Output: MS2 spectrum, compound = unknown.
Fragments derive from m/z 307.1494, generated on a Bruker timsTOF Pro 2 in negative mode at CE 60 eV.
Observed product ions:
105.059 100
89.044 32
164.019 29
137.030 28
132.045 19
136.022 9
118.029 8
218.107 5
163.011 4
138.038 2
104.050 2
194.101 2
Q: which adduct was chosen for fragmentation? [M-H]-. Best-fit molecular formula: C16H24N2O2S. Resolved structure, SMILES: CC(C)(C)SCc1cccc(NC(=O)C2COCCN2)c1.
